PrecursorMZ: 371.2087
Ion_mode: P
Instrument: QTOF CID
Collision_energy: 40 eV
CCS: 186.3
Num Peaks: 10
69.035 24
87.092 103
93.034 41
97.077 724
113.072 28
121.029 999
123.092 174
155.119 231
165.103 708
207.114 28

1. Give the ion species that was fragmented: [M+H]+
2. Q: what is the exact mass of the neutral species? 370.2005
3. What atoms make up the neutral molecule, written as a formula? C20H26N4O3
4. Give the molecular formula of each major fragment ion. 165.103 C9H13N2O+, 155.119 C8H15N2O+, 123.092 C7H11N2+, 121.029 C7H5O2+, 97.077 C5H9N2+, 93.034 C6H5O+, 87.092 C4H11N2+
5. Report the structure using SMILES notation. Cc1cc(C)n(C(C)CC(=O)N2CCN(C(=O)c3ccc(O)cc3)CC2)n1
